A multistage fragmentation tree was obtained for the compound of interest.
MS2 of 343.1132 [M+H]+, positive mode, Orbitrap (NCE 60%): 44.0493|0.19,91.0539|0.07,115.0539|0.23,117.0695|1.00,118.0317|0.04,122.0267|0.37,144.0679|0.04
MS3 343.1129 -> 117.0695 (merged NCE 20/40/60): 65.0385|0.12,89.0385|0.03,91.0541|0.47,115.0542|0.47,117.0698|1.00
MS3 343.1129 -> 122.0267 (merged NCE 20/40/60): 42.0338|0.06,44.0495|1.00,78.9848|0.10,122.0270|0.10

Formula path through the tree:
C15H23N2O3S2+ -(C6H14N2O3S2)-> C9H9+
C15H23N2O3S2+ -(C12H15NOS)-> C3H8NO2S+
Question: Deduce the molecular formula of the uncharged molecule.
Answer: C15H22N2O3S2
Question: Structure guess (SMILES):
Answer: CN(CC(=O)N1CCSC(c2ccccc2)CC1)S(C)(=O)=O
